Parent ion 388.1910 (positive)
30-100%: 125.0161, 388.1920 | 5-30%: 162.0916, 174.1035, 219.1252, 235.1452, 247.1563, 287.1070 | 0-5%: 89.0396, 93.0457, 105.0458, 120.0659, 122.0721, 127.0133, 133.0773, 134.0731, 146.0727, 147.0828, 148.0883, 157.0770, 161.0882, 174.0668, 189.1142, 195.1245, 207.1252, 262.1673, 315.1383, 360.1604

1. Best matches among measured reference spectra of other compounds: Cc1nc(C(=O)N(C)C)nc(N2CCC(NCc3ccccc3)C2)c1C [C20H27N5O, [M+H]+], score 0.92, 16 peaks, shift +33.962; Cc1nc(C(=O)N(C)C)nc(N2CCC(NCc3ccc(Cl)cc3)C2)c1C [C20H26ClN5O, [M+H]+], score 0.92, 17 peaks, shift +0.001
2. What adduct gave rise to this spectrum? [M+H]+
3. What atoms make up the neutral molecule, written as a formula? C20H26ClN5O
4. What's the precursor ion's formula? C20H27ClN5O+
5. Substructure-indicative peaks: 125.0161 = chlorobenzyl
6. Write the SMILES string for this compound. N(Cc1ccccc1Cl)C1CCN(c2nc(C(=O)N(C)C)nc(C)c2C)C1
7. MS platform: Bruker timsTOF Pro 2
8. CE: stepped 20/40/60 eV
9. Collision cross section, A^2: 191.0
